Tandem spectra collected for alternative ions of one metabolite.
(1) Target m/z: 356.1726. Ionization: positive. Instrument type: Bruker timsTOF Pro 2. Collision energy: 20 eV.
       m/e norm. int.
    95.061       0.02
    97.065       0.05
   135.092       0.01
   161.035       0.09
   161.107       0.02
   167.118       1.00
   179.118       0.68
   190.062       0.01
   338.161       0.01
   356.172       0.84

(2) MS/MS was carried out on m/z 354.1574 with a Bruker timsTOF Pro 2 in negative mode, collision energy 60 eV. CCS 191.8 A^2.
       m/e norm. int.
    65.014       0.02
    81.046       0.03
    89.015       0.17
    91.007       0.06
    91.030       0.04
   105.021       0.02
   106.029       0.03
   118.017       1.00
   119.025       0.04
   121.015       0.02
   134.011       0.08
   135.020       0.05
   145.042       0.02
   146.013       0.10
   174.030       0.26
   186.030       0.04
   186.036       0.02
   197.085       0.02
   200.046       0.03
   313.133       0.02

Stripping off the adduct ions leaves 355.1653 from 356.1726 as [M+H]+; 355.1647 from 354.1574 as [M-H]-.
What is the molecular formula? C18H21N5O3
Fragment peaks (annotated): from the [M-H]- precursor, 186.030 C9H4N3O2-; 174.030 C8H4N3O2-; 119.025 C6H3N2O-; 91.007 C5HNO-; 89.015 C5HN2-
Identify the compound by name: 3-methyl-N-{[(2R,3S)-2-(1-methyl-1H-pyrazol-5-yl)oxan-3-yl]methyl}-[1,2]oxazolo[5,4-b]pyridine-5-carboxamide
Can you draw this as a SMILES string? Cc1noc2ncc(C(=O)NCC3CCCOC3c3ccnn3C)cc12
